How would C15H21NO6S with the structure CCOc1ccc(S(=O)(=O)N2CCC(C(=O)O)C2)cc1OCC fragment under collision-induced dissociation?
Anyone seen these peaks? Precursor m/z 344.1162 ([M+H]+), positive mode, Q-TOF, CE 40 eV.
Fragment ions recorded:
81.0702 (11), 91.0545 (29, C7H7+), 95.0490 (11), 109.0651 (36, C7H9O+), 125.0240 (41), 137.0603 (14, C8H9O2+), 153.0554 (19), 165.0918 (100, C10H13O2+)
CCS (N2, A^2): 180.2
